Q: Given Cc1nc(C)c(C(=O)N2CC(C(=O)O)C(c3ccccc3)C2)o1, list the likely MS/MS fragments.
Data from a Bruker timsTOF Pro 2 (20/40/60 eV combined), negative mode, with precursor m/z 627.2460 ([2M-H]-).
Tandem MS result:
117.071:14[C9H9-] 139.051:9[C6H7N2O2-] 269.130:6[C16H17N2O2-] 313.120:100[C17H17N2O4-]
